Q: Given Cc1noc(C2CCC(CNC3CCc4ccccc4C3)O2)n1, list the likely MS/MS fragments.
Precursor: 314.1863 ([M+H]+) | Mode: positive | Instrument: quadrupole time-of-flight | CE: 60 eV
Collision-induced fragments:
-----
91.0550 1.00 [C7H7+]
103.0547 0.03 [C8H7+]
115.0546 0.12 [C9H7+]
116.0624 0.23 [C9H8+]
128.0625 0.05 [C10H8+]
129.0704 0.14 [C10H9+]
131.0860 0.30 [C10H11+]
-----
Collision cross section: 172.8
